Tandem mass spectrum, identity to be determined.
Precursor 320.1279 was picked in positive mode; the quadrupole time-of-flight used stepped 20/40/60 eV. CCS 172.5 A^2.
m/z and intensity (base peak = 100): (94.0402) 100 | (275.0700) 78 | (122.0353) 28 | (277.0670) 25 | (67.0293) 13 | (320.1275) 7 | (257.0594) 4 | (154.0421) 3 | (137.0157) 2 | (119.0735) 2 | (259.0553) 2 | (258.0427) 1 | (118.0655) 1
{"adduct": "[M+H]+", "formula": "C15H18ClN5O", "smiles": "CN(C)C(CNC(=O)c1nccnc1N)c1ccccc1Cl"}
